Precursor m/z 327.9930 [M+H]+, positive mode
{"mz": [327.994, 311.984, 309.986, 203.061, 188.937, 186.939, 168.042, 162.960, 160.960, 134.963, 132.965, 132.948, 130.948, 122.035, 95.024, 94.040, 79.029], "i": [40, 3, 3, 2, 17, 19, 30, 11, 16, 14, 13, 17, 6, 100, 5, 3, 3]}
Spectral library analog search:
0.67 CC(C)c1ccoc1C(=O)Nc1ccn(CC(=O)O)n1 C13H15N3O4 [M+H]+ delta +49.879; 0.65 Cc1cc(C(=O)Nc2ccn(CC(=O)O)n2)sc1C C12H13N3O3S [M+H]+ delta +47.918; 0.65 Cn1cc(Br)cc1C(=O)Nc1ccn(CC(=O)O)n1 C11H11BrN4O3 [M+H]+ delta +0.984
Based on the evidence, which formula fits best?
C11H10BrN3O4
Determine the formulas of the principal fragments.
309.986 C11H9BrN3O3+; 186.939 C6H4BrO2+; 168.042 C6H6N3O3+; 160.960 C5H6BrO+; 132.965 C4H6Br+; 130.948 C4H4Br+; 122.035 C5H4N3O+; 95.024 C4H3N2O+
Detected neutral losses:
H2O (water) to 309.986
How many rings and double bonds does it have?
8
Structure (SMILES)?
Cc1cc(Br)oc1C(=O)Nc1ccn(CC(=O)O)n1
Instrument:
Bruker timsTOF Pro 2
Which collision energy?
stepped 20/40/60 eV
CCS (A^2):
166.3
